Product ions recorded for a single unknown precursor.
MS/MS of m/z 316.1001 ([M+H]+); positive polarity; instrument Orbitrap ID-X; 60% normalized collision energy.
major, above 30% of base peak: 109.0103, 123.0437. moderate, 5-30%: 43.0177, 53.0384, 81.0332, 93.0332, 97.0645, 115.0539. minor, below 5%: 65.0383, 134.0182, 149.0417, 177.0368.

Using [M+H]+, the arithmetic 316.1001 - 1.0073 gives 315.0928 Da for M.
Within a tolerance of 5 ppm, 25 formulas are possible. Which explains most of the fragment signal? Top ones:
C17H17NO3S -0.3 ppm, 100%
C11H18N5O2PS +3.0 ppm, 100%
C14H18FNO4S -3.9 ppm, 100%
C10H14FN7O2S +4.6 ppm, 100%
Candidate C17H17NO3S preferred (-0.3 ppm, RDBE 10); candidates such as C11H18N5O2PS achieve the same coverage only with more heteroatom kinds.
Reading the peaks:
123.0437 C7H7O2+, loss of C10H11NOS
109.0103 C6H5S+, loss of C11H13NO3
97.0645 C6H9O+, loss of C11H9NO2S
93.0332 C6H5O+, loss of C11H13NO2S
81.0332 C5H5O+, loss of C12H13NO2S
53.0384 C4H5+, loss of C13H13NO3S
43.0177 C2H3O+, loss of C15H15NO2S
Matched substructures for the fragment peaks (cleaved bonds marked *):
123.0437 *C(=O)c1cc(C)oc1C
109.0103 *CC(*)c1ccsc1
97.0645 *c1cc(C)oc1C
93.0332 *c1cc(C)oc1C
Structure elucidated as Cc1cc(C(=O)NCC(c2ccsc2)c2ccco2)c(C)o1; its formula is C17H17NO3S.
